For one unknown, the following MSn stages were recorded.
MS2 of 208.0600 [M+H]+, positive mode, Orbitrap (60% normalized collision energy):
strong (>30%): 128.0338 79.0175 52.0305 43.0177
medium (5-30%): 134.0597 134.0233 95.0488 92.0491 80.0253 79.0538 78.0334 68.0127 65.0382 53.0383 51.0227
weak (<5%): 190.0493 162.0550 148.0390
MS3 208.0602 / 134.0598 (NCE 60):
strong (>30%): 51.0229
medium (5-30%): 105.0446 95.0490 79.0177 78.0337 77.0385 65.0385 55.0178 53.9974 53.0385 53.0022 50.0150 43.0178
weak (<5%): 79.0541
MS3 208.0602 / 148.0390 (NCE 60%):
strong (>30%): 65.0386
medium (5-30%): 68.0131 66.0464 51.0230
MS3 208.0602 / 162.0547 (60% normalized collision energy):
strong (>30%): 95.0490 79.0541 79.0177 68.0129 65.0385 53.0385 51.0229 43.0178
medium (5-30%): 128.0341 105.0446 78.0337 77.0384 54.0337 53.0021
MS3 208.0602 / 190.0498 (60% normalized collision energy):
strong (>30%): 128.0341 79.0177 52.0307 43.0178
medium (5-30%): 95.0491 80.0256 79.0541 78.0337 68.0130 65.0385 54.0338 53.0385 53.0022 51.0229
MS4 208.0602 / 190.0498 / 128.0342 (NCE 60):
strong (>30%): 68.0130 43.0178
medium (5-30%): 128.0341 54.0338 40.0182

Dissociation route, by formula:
C10H10NO4+, minus C2H2O3 gives C8H8NO+
C10H10NO4+, minus C2H4O2 gives C8H6NO2+
C10H10NO4+, minus CH2O2 gives C9H8NO2+
C10H10NO4+, minus H2O gives C10H8NO3+
Give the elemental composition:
C10H9NO4
Which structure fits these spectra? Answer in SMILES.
Cc1cc(-c2oc(C)cc2C(=O)O)no1
